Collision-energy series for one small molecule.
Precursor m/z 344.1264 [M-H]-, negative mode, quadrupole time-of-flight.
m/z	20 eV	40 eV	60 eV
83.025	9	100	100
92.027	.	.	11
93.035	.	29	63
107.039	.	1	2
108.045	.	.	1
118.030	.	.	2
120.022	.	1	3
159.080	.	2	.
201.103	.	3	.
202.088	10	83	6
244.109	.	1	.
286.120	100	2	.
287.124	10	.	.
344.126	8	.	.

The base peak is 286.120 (C15H16N3O3-) when the collision energy is low and 83.025 (C3H3N2O-) when it is high.
{"formula": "C17H19N3O5", "smiles": "Cc1nc(C2(NC(=O)c3ccc(OCC(=O)O)cc3)CCCC2)no1"}
